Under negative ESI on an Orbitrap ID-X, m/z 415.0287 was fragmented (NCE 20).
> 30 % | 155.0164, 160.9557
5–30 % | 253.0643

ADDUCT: [M-H]-
NEUTRAL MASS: 416.0364
FORMULA: C17H18Cl2N2O4S
SMILES: Cc1ccc(S(=O)(=O)NNC(=O)CCCOc2ccc(Cl)cc2Cl)cc1
